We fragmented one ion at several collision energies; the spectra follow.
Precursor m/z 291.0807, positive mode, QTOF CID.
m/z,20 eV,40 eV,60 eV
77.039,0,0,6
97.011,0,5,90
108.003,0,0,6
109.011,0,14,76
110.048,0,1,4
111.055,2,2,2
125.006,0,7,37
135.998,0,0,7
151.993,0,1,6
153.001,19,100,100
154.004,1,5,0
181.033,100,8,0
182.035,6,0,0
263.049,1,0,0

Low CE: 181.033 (C9H9O2S+) most intense. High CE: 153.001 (C7H5O2S+) most intense.
Question: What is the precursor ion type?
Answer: [M+H]+
Question: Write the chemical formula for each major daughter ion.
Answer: 181.033 C9H9O2S+; 153.001 C7H5O2S+; 125.006 C6H5OS+; 109.011 C6H5S+; 97.011 C5H5S+
Question: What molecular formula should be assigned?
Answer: C14H14N2O3S
Question: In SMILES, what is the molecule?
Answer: CCS(=O)c1ccccc1C(=O)Nc1ncccc1O
